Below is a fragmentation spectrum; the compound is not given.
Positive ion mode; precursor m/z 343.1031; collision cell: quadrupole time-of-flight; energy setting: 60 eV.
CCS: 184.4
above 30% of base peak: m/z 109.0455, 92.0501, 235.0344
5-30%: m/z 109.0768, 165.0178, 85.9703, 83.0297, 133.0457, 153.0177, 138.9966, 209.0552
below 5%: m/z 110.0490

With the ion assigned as [M+H]+, the free molecule has mass 343.1031 - 1.0073 = 342.0958.
88 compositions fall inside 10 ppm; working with C17H15FN4OS (+2.2 ppm; RDBE 12).
Diagnostic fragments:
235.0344 C11H8FN2OS+, loss of C6H8N2
209.0552 C10H10FN2S+, loss of C7H6N2O
138.9966 C5H3N2OS+, loss of C12H13FN2
109.0455 C7H6F+, loss of C10H10N4OS; fluorobenzyl
Substructure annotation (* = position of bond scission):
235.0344 *C(=O)Nc1ncc(Cc2cccc(F)c2)s1
209.0552 *Nc1ncc(Cc2cccc(F)c2)s1
138.9966 *Cc1cnc(NC(*)=O)s1
109.0455 *Cc1cccc(F)c1
Result: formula C17H15FN4OS, SMILES O=C(NCc1ccccn1)Nc1ncc(Cc2cccc(F)c2)s1
